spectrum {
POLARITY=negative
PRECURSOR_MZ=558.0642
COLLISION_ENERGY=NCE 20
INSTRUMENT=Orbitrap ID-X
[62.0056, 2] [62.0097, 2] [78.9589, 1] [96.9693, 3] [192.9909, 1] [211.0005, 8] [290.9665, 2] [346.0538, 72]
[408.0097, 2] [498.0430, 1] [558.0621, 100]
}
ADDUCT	[M-H]-
NEUTRAL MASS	559.0717
PRECURSOR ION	C15H22N5O14P2-
FRAGMENTS	211.0005 C5H8O7P-
DIAGNOSTIC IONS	96.9693 = dihydrogen phosphate
FORMULA	C15H23N5O14P2
SMILES	Nc1ncnc2c1ncn2C1OC(COP(=O)(O)OP(=O)(O)OCC(O)C(O)C(O)C=O)C(O)C1O
NAME	Adenosine 5'-diphosphoribose
